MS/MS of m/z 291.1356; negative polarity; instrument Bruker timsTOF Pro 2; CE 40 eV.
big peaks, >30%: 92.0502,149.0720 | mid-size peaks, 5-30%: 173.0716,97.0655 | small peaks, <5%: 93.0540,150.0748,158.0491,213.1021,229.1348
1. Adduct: [M-H]-
2. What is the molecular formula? C15H20N2O4
3. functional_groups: carboxylic acid; amide; benzene ring
4. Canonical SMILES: CNC(=O)c1ccccc1NC(=O)CC(C)(C)CC(=O)O
